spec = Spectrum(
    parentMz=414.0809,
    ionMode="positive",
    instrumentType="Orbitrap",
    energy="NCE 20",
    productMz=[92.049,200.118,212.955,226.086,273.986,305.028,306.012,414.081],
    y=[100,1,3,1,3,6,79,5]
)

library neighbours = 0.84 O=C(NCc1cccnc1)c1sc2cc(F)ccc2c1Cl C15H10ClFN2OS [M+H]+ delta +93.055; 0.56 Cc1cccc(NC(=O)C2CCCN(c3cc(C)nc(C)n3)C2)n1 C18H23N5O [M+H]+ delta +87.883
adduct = [M+H]+
neutral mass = 413.0739
formula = C20H20BrN3O2
fragments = 306.012 C14H13BrNO2+, 305.028 C14H14BrN2O+, 92.049 C6H6N+
smiles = c1(COc2c(Br)cc(CNCc3ccccn3)cc2OC)cccnc1
